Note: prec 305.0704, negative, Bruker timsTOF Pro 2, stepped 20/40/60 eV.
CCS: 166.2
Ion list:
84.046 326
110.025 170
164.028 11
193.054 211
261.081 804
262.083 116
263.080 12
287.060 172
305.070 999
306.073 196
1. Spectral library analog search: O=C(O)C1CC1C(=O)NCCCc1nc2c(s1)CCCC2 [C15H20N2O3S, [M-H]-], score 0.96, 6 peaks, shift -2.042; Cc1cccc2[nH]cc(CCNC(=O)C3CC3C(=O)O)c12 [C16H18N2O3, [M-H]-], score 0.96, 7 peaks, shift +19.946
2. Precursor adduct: [M-H]-
3. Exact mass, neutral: 306.0771
4. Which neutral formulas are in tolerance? C15H15ClN2O3 (+1.8 ppm), C10H16Cl2N6O (+4.6 ppm), C21H10N2O (-5.3 ppm), C10H21ClFO5P (-7.3 ppm), C8H9F3N8O2 (-7.8 ppm); 67 CHNOPSFCl formulas within 10 ppm
5. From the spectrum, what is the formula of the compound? C15H15ClN2O3
6. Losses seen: CO2 (carbon dioxide) to 261.081
7. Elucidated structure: O=C(O)C1CC1C(=O)NCCc1c[nH]c2ccc(Cl)cc12
